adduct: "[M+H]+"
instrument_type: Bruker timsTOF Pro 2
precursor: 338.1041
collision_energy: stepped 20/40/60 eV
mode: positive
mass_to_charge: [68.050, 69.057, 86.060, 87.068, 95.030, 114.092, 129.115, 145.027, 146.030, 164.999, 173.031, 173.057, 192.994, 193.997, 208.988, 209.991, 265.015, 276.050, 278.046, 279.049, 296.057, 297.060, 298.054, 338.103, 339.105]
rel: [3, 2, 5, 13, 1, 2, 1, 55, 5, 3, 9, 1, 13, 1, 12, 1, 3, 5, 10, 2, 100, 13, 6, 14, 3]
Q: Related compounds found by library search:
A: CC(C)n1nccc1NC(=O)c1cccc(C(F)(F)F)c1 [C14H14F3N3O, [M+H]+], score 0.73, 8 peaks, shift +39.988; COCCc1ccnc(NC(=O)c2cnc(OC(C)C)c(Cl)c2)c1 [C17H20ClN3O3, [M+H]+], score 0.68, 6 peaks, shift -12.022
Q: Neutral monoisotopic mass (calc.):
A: 337.0959
Q: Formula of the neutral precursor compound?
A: C14H18F3NO3S
Q: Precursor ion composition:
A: C14H19F3NO3S+
Q: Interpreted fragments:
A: 296.057 C11H13F3NO3S+, 278.046 C11H11F3NO2S+, 276.050 C11H12F2NO3S+, 208.988 C7H4F3O2S+, 192.994 C7H4F3OS+, 145.027 C7H4F3+, 87.068 C4H9NO+, 86.060 C4H8NO+
Q: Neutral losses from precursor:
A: C3H6 (propene) to 296.057
Q: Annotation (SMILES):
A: CC(C)N(C)C(=O)C(C)S(=O)(=O)c1cccc(C(F)(F)F)c1
Q: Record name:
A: N-methyl-N-(propan-2-yl)-2-[3-(trifluoromethyl)benzenesulfonyl]propanamide
